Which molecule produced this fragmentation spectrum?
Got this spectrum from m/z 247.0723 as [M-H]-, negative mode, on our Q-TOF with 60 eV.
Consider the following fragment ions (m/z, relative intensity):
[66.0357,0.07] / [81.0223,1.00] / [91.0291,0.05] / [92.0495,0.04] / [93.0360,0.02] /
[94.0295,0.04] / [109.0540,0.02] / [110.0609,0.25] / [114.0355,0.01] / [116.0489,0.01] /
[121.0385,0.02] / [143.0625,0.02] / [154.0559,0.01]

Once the [M-H]- adduct is accounted for, M = 247.0723 + 1.0073 = 248.0796 Da.
10 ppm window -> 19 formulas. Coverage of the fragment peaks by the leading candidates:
C10H14F2N2OS +0.3 ppm, 100%
C12H12N2O4 -0.5 ppm, 99%
C9H13FN2O5 -5.1 ppm, 99%
While C12H12N2O4 and C10H14F2N2OS explain an equal share of the peaks, the assignment goes to C12H12N2O4 (-0.5 ppm, RDBE 8).
Main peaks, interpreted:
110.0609 C6H8NO-, loss of C6H3NO3
94.0295 C5H4NO-, loss of C7H7NO3
92.0495 C6H6N-, loss of C6H5NO4
91.0291 C5H3N2-, loss of C7H8O4
66.0357 C4H4N-, loss of C8H7NO4
Correct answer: Cc1oc(CNC(=O)c2ccc[nH]2)cc1C(=O)O with formula C12H12N2O4
